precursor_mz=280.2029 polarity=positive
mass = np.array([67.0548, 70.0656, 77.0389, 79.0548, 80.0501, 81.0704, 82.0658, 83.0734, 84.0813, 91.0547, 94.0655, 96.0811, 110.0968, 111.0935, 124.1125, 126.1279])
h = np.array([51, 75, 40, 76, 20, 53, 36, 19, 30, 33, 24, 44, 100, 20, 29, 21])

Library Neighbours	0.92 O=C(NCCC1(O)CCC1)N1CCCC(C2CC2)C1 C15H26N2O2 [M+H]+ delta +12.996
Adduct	[M+H]+
Formula	C15H25N3O2
Fragments	110.0968 C7H12N+, 81.0704 C6H9+, 79.0548 C6H7+, 70.0656 C4H8N+, 67.0548 C5H7+
Diagnostic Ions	84.0813 = tetrahydropyridinium (piperidine type)
Groups	amide; urea; piperidine
Smiles	NC(=O)CC1(CNC(=O)N2CCCC(C3CC3)C2)CC1
Instrument	Bruker timsTOF Pro 2
Collision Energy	60 eV
